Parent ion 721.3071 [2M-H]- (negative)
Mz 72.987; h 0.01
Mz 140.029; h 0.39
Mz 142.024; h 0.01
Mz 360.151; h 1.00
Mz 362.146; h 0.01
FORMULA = C17H23N5O2S
FRAGMENTS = 140.029 C5H6N3S-
NAME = 3-(5-cyclopropyl-1,3,4-thiadiazol-2-yl)-1-[2-(dimethylamino)-2-(4-methoxyphenyl)ethyl]urea
SMILES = COc1ccc(C(CNC(=O)Nc2nnc(C3CC3)s2)N(C)C)cc1
INSTRUMENT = Bruker timsTOF Pro 2
COLLISION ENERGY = 20/40/60 eV combined
CCS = 258.3
